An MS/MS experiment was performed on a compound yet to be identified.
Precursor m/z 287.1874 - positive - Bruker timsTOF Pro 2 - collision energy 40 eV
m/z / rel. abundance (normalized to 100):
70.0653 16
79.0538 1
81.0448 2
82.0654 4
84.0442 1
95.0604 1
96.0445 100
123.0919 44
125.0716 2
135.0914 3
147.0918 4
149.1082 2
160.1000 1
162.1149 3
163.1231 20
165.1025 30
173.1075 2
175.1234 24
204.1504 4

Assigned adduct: [M+H]+. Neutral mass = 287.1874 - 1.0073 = 286.1801 Da.
With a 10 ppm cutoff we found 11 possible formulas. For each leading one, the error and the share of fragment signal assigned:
C13H23FN4O2 -1.3 ppm, 86%
C16H22N4O +2.7 ppm, 97%
C14H27N2O2P -3.1 ppm, 85%
The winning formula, C16H22N4O, shows a +2.7 ppm deviation and RDBE 8.
Explaining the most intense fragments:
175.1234 C11H15N2+, loss of C5H8N2O
165.1025 C9H13N2O+, loss of C7H10N2
163.1231 C10H15N2+, loss of C6H8N2O
123.0919 C7H11N2+, loss of C9H12N2O
96.0445 C5H6NO+, loss of C11H17N3
82.0654 C5H8N+, loss of C11H15N3O
70.0653 C4H8N+, loss of C12H15N3O; pyrrolinium (proline/pyrrolidine immonium)
Substructure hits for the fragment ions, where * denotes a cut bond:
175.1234 *CCCC(*)c1nc2c([nH]1)CCCC2
165.1025 *C1CCCN1Cc1ncc(C)o1
163.1231 *CCC(*)c1nc2c([nH]1)CCCC2
123.0919 *c1nc2c([nH]1)CCCC2
Solution: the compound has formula C16H22N4O and SMILES c12nc(C3CCCN3Cc3ncc(C)o3)[nH]c1CCCC2.
